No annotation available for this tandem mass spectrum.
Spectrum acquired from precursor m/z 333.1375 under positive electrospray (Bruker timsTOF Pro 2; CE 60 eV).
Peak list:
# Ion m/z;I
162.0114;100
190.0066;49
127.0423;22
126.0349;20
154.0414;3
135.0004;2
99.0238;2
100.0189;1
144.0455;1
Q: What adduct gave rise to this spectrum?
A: [M+H]+
Q: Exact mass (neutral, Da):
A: 332.1292
Q: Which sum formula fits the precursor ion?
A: C18H22ClN2O2+
Q: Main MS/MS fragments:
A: 190.0066 C10H5ClNO+; 162.0114 C9H5ClN+; 127.0423 C9H5N+; 126.0349 C9H4N+
Q: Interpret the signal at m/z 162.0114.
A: C9H5ClN+
Q: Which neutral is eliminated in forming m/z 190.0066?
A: C8H17NO
Q: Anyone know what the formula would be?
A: C18H21ClN2O2
Q: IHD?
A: 9
Q: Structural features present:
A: amide, alcohol, benzene ring, pyridine, pyrrolidine, aryl chloride
Q: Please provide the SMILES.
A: CC(C)C1(CO)CCN(C(=O)c2ccc(Cl)c3cccnc23)C1
